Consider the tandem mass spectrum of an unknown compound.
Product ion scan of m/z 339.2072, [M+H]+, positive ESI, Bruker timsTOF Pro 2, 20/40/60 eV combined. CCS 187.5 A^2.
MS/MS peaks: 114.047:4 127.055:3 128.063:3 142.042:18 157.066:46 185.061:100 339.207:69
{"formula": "C21H26N2O2", "smiles": "c12ccc(C(=O)N3CCCC(C4CCNC4)C3)cc1ccc(OC)c2"}
